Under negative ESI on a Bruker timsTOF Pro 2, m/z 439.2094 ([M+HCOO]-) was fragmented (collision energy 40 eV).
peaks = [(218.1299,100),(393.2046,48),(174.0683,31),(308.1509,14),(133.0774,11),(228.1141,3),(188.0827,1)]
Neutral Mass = 394.2117
Formula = C21H26N6O2
Smiles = CC(C)NC(=O)c1cnn2c1CC(CNC(=O)c1ccc3c(c1)ncn3C)CC2
